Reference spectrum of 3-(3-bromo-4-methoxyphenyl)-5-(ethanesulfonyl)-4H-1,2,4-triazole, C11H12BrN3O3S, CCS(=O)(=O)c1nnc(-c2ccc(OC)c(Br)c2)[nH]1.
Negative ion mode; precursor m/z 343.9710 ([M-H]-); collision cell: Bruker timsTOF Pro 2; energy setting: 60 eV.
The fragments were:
{"m_z": [78.9195, 195.9402, 207.9407],
 "rel_int": [100, 25, 15],
 "ann": ["Br-", "", ""]}
